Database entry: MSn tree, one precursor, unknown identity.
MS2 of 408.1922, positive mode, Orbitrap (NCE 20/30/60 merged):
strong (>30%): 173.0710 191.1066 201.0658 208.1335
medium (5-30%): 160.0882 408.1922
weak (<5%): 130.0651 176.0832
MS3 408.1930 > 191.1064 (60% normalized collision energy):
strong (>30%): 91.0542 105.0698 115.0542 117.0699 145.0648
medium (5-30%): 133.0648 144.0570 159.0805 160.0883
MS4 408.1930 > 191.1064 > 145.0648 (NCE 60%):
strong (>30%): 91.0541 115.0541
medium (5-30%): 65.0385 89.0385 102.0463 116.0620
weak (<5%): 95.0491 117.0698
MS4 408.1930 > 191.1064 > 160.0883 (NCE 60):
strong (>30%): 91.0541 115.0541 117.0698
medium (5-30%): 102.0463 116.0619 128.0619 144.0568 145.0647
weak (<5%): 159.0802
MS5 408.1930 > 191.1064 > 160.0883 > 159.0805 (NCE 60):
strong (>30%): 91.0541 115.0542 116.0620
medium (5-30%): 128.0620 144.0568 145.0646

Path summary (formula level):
C23H26N3O4+ -(C11H11N3O2)-> C12H15O2+ -(C2H6O)-> C10H9O+
C23H26N3O4+ -(C11H11N3O2)-> C12H15O2+ -(CH3O)-> C11H12O+ -(H)-> C11H11O+
1. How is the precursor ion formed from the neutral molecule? [M+H]+
2. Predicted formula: C23H25N3O4
3. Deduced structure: COc1ccc(C2CCCN2C(=O)CCc2nc(=O)c3ccccc3[nH]2)cc1OC
